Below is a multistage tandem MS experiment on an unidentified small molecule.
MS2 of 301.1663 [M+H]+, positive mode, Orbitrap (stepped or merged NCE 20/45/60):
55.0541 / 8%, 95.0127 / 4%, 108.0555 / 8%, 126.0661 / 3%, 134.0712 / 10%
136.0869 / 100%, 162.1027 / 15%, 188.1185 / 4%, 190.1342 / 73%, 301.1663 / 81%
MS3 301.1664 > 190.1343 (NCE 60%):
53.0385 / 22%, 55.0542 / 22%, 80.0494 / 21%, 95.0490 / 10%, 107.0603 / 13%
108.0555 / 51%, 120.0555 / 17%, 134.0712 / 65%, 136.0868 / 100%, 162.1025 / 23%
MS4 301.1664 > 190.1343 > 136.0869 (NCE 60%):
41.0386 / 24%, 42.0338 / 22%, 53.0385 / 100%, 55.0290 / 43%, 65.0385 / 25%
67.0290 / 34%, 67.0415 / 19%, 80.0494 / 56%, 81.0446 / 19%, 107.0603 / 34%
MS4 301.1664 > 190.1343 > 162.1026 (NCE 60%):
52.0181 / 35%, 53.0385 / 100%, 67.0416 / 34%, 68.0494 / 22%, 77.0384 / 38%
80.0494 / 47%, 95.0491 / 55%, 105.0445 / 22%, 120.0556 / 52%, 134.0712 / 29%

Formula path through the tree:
C16H21N4O2+ -(C5H5NO2)-> C11H16N3+ -(C4H6)-> C7H10N3+
C16H21N4O2+ -(C5H5NO2)-> C11H16N3+ -(C2H4)-> C9H12N3+
- Give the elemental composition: C16H20N4O2
- SMILES: O=C(NC1CCN(c2cc(C3CC3)[nH]n2)CC1)c1ccco1
